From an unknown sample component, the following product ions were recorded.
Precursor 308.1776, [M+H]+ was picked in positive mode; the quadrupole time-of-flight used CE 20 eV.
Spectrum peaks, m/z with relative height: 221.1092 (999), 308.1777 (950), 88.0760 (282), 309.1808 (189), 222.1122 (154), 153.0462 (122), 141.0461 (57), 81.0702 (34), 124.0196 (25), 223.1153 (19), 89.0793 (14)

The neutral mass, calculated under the [M+H]+ assumption, is 308.1776 - 1.0073 = 307.1703 Da.
Filtering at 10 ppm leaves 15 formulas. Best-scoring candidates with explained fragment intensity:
C18H26ClNO +0.1 ppm, 79%
C16H22FN3O2 +2.3 ppm, 81%
C19H21N3O +6.1 ppm, 80%
C16H22FN3O2 accounts for the largest share of fragment intensity and is selected (+2.3 ppm, RDBE 7).
Key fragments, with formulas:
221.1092 C12H14FN2O+, loss of morpholine (C4H9NO)
153.0462 C7H6FN2O+, loss of C9H17NO
141.0461 C6H6FN2O+, loss of C10H17NO
88.0760 C4H10NO+, loss of C12H13FN2O
81.0702 C6H9+, loss of C10H14FN3O2
Each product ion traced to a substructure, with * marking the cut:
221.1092 *C1(CNC(=O)c2ccncc2F)CCCC1
153.0462 *CNC(=O)c1ccncc1F
141.0461 *NC(=O)c1ccncc1F
88.0760 *N1CCOCC1
In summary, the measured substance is O=C(NCC1(N2CCOCC2)CCCC1)c1ccncc1F, of composition C16H22FN3O2.
Be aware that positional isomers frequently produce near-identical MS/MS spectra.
